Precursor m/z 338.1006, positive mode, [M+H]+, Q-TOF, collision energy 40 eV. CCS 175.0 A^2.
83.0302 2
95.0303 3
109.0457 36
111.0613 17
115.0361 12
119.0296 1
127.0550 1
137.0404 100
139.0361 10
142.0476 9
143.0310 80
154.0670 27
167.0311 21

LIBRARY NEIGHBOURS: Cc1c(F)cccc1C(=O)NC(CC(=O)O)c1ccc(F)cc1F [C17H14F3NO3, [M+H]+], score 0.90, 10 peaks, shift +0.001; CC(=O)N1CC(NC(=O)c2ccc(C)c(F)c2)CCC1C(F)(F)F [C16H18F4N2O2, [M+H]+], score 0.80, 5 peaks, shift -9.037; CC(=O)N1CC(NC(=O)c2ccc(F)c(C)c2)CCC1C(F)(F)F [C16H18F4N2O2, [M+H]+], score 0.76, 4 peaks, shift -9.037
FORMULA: C17H14F3NO3
PRECURSOR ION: C17H15F3NO3+
SMILES: Cc1cc(F)cc(C(=O)NC(CC(=O)O)c2ccc(F)cc2F)c1
NAME: 3-(2,4-difluorophenyl)-3-[(3-fluoro-5-methylphenyl)formamido]propanoic acid
